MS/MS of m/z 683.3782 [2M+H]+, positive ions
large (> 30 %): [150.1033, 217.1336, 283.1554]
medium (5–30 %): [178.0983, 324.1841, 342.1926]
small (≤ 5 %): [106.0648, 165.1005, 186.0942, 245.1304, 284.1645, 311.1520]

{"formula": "C18H23N5O2", "precursor_ion": "C36H47N10O4+", "fragments": "324.1841 C18H22N5O+; 283.1554 C16H19N4O+; 217.1336 C13H17N2O+; 178.0983 C9H12N3O+; 150.1033 C8H12N3+", "smiles": "CNC(=O)Cc1ccc(NC2CCCN(c3cnn(C)c3)C2=O)cc1", "instrument": "Bruker timsTOF Pro 2", "collision_energy": "60 eV", "ccs": "259.3"}
